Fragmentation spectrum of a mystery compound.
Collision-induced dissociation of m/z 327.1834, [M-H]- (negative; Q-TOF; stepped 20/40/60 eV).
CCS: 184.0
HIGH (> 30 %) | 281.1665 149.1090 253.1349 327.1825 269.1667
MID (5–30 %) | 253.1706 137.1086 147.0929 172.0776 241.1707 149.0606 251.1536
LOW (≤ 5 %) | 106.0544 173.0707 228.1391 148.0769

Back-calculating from [M-H]-, 327.1834 + 1.0073 yields a neutral mass of 328.1907 Da.
Got 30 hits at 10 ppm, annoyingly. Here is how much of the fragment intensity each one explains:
C15H25FN4O3 -1.2 ppm, 95%
C18H24N4O2 +2.3 ppm, 99%
C11H21FN10O +7.0 ppm, 92%
C13H22F2N8 -8.8 ppm, 95%
Under C18H24N4O2, m/z 172.0776 reads as C11H10NO-; under C13H22F2N8 it has no valid formula.
Note: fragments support C18H24N4O2 best. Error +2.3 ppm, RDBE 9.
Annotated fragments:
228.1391 C15H18NO-, loss of C3H5N3O
172.0776 C11H10NO-, loss of C7H13N3O
149.1090 C9H13N2-, loss of C9H10N2O2
147.0929 C9H11N2-, loss of C9H12N2O2
106.0544 C6H6N2-, loss of C12H17N2O2
Bond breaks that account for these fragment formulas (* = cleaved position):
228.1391 *C1CCCCC1NC(=O)c1ccc(C)cc1C
172.0776 *CC(*)NC(=O)c1ccc(C)cc1C
Spectrum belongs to N-[(1S,2R)-2-[4-(hydroxymethyl)-1H-1,2,3-triazol-1-yl]cyclohexyl]-2,4-dimethylbenzamide (C18H24N4O2); structure given as Cc1ccc(C(=O)NC2CCCCC2n2cc(CO)nn2)c(C)c1.
